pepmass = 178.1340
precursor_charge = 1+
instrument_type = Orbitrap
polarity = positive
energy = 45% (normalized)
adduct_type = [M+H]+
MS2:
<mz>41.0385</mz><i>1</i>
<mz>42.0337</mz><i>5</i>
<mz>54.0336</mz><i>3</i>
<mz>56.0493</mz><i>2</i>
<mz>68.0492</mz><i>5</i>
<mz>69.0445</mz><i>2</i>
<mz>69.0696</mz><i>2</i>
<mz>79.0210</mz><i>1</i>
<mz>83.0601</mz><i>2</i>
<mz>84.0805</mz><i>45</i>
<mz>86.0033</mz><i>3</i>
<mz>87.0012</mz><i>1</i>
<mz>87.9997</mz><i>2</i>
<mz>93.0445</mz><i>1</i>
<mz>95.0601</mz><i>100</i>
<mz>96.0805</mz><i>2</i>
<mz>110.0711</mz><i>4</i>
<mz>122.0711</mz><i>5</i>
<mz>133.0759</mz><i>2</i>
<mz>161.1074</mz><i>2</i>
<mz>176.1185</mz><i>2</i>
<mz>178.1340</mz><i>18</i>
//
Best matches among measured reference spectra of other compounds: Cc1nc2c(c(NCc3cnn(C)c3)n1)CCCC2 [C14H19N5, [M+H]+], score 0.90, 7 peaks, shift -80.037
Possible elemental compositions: C10H15N3 (+0.7 ppm)
Neutral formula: C10H15N3
For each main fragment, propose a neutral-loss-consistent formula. 95.0601 C5H7N2+; 84.0805 C5H10N+; 68.0492 C4H6N+
Common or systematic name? Modaline
Canonical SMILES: C1CCCN(c2nccnc2C)C1
